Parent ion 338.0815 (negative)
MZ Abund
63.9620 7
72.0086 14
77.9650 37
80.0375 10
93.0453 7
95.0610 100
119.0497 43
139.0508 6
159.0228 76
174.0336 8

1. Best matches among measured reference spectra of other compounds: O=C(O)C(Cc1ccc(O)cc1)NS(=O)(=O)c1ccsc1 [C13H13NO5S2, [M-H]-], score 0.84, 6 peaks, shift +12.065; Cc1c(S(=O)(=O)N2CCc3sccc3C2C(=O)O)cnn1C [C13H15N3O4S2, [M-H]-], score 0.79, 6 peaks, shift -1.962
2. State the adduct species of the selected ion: [M-H]-
3. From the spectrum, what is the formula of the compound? C14H17N3O5S
4. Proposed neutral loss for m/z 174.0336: C9H8O3
5. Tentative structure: Cc1c(S(=O)(=O)NC(Cc2ccc(O)cc2)C(=O)O)cnn1C
6. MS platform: Orbitrap ID-X
7. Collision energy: NCE 60%
